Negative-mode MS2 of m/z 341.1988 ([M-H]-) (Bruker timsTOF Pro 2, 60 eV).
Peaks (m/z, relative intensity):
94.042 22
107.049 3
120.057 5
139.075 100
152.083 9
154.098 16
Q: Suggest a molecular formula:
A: C19H26N4O2
Q: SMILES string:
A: COCCc1cc(NC(=O)NCC2(C)Cc3ccccc3C2)n(C)n1
